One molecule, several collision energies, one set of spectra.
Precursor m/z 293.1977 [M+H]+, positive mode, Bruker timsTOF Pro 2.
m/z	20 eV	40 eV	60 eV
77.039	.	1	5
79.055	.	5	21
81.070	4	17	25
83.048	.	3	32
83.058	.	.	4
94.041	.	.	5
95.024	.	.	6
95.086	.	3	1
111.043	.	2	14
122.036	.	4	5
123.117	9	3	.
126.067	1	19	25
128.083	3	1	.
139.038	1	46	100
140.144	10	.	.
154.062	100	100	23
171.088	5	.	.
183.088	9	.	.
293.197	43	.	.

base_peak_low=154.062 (C6H8N3O2+); base_peak_high=139.038 (C5H5N3O2+)
1. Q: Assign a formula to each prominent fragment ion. 154.062 C6H8N3O2+; 140.144 C9H18N+; 139.038 C5H5N3O2+; 126.067 C5H8N3O+; 83.048 C5H7O+; 81.070 C6H9+; 79.055 C6H7+
2. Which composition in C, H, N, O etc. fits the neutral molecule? C15H24N4O2
3. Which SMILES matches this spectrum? COc1nn(C)cc1NC(=O)N1CC2(CCC2)C1C(C)C
